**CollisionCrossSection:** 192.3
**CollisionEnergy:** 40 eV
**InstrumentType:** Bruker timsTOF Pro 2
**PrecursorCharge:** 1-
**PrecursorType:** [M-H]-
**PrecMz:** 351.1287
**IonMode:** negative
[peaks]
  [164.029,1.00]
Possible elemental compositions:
C19H20N4OS (+0.6 ppm), C11H16N10O4 (+1.1 ppm), C16H21FN4O2S (-2.7 ppm), C14H20F4N4S (+4.2 ppm), C10H23F3N4O4S (-9.2 ppm); 78 CHNOPSFCl formulas within 10 ppm
Composition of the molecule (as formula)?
C19H20N4OS
Can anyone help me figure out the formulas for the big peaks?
164.029 C7H6N3S-
SMILES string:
Cn1cc(-c2ncc(C(=O)NC3CCCC3c3ccccc3)s2)cn1
Molecule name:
2-(1-methyl-1H-pyrazol-4-yl)-N-[(1R,2S)-2-phenylcyclopentyl]-1,3-thiazole-5-carboxamide
